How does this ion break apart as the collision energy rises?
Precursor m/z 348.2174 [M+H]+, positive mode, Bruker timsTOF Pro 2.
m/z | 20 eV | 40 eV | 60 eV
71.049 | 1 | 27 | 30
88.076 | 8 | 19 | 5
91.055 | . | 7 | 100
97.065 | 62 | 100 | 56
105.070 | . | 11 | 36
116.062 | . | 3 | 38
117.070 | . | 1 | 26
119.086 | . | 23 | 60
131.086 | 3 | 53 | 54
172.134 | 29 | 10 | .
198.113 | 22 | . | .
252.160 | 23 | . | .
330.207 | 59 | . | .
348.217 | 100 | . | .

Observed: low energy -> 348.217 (C20H30NO4+) base peak; high energy -> 91.055 (C7H7+) base peak.
Assign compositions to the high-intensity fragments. 330.207 C20H28NO3+, 252.160 C14H22NO3+, 198.113 C10H16NO3+, 172.134 C9H18NO2+, 131.086 C10H11+, 119.086 C9H11+, 117.070 C9H9+, 116.062 C9H8+
Suggest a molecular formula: C20H29NO4
Structure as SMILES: Cc1ccc(C(C)C(O)C(=O)N2CC(C)OC3(CCOC3C)C2)cc1
